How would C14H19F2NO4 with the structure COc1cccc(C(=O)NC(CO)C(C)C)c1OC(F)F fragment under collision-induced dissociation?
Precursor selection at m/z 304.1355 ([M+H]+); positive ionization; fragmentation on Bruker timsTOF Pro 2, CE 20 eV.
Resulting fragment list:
284.1298 | 100 "C14H19FNO4+"
201.0364 | 32 "C9H7F2O3+"
198.0570 | 30
151.0401 | 28
178.0509 | 14
236.1286 | 10 "C13H18NO3+"
150.0556 | 9
304.1367 | 6 "C14H20F2NO4+"
